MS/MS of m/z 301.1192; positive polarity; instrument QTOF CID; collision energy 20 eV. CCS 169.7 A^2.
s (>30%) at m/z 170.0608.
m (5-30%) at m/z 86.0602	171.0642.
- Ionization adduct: [M+H]+
- Formula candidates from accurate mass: C16H16N2O4 (+3.1 ppm), C8H21ClN6O2S (-5.3 ppm), C13H26ClFS2 (-9.7 ppm); 43 CHNOPSFCl formulas within 10 ppm
- Formula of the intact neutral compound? C16H16N2O4
- Annotated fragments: 170.0608 C11H8NO+, 86.0602 C4H8NO+
- Tentative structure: O=C(O)C1COCCN1C(=O)c1ccc(-c2ccccc2)[nH]1
